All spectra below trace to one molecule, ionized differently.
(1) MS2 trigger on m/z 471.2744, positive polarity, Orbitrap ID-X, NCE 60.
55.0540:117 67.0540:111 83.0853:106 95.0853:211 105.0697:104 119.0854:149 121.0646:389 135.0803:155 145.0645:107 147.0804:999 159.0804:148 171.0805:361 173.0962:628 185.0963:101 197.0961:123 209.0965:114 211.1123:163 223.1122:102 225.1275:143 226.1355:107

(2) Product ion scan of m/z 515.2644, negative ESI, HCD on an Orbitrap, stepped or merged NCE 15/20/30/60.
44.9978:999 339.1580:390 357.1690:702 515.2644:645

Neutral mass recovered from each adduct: 470.2671 from 471.2744 as [M+H]+, 470.2662 from 515.2644 as [M+HCOO]-.
Question: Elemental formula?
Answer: C28H38O6
Question: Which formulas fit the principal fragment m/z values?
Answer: from the [M+H]+ precursor, 173.0962 C12H13O+; 171.0805 C12H11O+; 147.0804 C10H11O+; 121.0646 C8H9O+; 95.0853 C7H11+
Question: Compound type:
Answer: Steroids and steroid derivatives / Hydroxysteroids
Question: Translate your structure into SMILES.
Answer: CC12C=CC(=O)C=C1CCC1C2C(O)CC2(C)C1CC1OC(C3CCCCC3)OC12C(=O)CO
Question: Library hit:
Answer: Desisobutyrylciclesonide
